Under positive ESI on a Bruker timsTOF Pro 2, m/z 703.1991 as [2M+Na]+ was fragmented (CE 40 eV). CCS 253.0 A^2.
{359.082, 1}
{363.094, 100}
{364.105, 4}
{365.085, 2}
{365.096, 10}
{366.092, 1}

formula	C19H17FN2OS
